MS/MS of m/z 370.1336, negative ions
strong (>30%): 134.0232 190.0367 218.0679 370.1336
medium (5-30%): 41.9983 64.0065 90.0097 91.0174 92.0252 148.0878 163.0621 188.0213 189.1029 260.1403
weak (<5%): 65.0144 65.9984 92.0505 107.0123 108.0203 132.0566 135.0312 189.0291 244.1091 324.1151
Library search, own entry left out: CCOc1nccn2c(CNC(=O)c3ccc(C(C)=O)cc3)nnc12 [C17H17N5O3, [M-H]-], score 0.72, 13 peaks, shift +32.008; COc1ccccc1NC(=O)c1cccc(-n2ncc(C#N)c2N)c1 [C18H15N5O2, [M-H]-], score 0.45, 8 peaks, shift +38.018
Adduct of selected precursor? [M-H]-
Anyone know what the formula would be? C18H21N5O2S
Top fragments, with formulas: 218.0679 C9H8N5O2-, 190.0367 C7H4N5O2-, 188.0213 C7H2N5O2-, 163.0621 C7H7N4O-, 134.0232 C5H2N4O-
What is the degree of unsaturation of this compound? 11
Give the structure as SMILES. CCOc1nccn2c(CNC(=O)C3(c4cccs4)CCCC3)nnc12
MS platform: Orbitrap ID-X, MSn scans merged into one pseudo-MS2
CE: stepped or merged NCE 20/30/40/60
